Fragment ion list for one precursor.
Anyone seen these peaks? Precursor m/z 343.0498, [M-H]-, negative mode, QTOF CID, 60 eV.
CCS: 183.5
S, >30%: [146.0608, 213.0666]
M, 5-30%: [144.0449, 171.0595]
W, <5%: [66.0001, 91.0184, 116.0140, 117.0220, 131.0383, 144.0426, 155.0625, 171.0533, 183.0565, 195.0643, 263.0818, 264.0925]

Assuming [M-H]-, what neutral mass results? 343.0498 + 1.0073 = 344.0571 Da.
Formula: C17H13ClN2O4, +2.0 ppm, RDBE 12 (one of 121 candidates at 10 ppm).
Product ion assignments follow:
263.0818 C16H11N2O2-, loss of CHClO2
146.0608 C9H8NO-, loss of C8H4ClNO3
144.0449 C9H6NO-, loss of C8H6ClNO3
91.0184 C6H3O-, loss of C11H9ClN2O3
In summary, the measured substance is O=C1CCc2cc(C(=O)Nc3ccc(Cl)c(C(=O)O)c3)ccc2N1, of composition C17H13ClN2O4.
